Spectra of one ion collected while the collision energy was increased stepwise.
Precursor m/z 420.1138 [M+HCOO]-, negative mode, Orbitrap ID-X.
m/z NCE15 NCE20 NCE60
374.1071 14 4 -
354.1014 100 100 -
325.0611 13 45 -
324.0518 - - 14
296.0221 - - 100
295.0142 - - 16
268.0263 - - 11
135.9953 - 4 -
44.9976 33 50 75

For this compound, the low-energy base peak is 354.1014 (C19H17ClN3O2-) and the high-energy base peak is 296.0221 (C15H7ClN3O2-).
Q: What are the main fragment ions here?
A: 374.1071 C19H18ClFN3O2-; 354.1014 C19H17ClN3O2-; 296.0221 C15H7ClN3O2-
Q: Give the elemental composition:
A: C19H19ClFN3O2
Q: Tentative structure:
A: CCOc1cc2ncnc(NCc3c(F)cccc3Cl)c2cc1OCC
